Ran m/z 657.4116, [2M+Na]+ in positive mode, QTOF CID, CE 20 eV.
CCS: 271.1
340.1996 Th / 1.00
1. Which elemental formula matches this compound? C18H27N3O2
2. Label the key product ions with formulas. 340.1996 C18H27N3NaO2+
